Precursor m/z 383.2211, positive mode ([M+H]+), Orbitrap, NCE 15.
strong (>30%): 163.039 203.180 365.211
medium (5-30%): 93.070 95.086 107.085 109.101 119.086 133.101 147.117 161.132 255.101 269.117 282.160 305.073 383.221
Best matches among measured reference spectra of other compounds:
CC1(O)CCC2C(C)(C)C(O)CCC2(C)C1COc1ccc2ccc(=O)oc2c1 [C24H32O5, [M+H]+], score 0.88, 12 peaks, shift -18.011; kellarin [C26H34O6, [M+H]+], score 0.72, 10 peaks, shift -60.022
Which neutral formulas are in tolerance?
C16H34N2O6S (+0.2 ppm), C19H31ClN4O2 (+0.7 ppm), C24H30O4 (-1.5 ppm), C15H29F3N6S (+3.1 ppm); 28 CHNOPSFCl formulas within 5 ppm
Proposed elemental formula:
C24H30O4
Identify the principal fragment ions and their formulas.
365.211 C24H29O3+; 269.117 C17H17O3+; 255.101 C16H15O3+; 203.180 C15H23+; 163.039 C9H7O3+; 109.101 C8H13+; 107.085 C8H11+; 95.086 C7H11+
Deduced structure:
C1(C)=CCC2C(C)(C)C(O)CCC2(C)C1COc1ccc2ccc(=O)oc2c1
What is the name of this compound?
(3'alpha,5'alpha,9'xi,10'beta)-O-(3-Hydroxy-7-drimen-11-yl)umbelliferone
In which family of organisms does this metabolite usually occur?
Apiaceae
